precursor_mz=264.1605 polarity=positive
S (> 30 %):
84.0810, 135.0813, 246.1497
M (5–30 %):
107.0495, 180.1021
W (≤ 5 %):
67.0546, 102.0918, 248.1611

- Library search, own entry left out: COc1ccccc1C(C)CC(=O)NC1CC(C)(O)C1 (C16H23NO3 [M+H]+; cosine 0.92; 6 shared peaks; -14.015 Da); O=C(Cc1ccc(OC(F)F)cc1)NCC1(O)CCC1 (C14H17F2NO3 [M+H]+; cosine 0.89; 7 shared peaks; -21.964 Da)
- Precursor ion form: [M+H]+
- What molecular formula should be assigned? C15H21NO3
- Candidate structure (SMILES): CCOc1ccc(CC(=O)NCC2(O)CCC2)cc1
- Which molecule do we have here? 2-(4-ethoxyphenyl)-N-[(1-hydroxycyclobutyl)methyl]acetamide
- Which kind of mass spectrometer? Bruker timsTOF Pro 2
- Energy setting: 20 eV
- CCS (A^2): 167.0
